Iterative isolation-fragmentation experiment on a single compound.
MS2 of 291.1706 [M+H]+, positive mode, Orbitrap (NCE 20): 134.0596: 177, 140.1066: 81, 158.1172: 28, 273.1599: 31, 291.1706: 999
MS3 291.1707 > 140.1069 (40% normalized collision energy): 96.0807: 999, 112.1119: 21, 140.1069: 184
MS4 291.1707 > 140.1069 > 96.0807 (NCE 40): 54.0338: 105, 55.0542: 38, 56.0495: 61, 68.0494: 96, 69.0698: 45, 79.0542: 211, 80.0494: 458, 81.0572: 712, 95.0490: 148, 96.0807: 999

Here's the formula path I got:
C16H23N2O3+ -(C8H9NO2)-> C8H14NO+ -(C2H4O)-> C6H10N+
{"formula": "C16H22N2O3", "smiles": "O=C(O)CCC1CCCN(C(=O)CCc2cccnc2)C1"}
